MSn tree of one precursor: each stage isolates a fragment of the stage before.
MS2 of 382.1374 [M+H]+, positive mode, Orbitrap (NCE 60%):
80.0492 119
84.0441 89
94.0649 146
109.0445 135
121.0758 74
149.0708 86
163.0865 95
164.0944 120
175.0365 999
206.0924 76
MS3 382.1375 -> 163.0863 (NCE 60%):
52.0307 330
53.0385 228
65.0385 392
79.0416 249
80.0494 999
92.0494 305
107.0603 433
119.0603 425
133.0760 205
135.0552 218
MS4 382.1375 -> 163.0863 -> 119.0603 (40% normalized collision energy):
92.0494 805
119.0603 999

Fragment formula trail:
C18H19F3N3O3+ -(C9H8F3NO2)-> C9H11N2O+ -(C2H4O)-> C7H7N2+
Q: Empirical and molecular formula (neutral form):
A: C18H18F3N3O3
Q: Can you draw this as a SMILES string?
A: FC(F)(F)Oc1ccc(CNC(=O)c2cncc(N3CCOCC3)c2)cc1
